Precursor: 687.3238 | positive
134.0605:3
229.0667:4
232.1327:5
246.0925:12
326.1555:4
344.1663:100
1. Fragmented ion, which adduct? [2M+H]+
2. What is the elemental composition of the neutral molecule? C20H22FNO3
3. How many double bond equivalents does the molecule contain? 10
4. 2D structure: O=C(NC1CCC(O)CC1)c1cccc(COc2cccc(F)c2)c1
5. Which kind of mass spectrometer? Bruker timsTOF Pro 2
6. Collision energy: 40 eV
7. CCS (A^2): 263.4
